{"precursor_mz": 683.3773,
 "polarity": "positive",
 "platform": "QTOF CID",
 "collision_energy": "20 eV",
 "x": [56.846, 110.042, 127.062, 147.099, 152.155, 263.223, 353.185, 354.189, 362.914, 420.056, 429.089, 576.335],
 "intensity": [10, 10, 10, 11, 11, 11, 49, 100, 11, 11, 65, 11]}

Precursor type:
[2M+Na]+
Which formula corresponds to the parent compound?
C19H26N2O3
Propose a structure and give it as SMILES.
COCC1(c2noc(COc3cc(C)cc(C)c3)n2)CCCCC1
